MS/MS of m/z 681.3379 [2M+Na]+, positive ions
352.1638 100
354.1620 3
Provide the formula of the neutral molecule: C18H23N3O3. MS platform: Bruker timsTOF Pro 2. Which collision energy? 20 eV. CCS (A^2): 258.6.
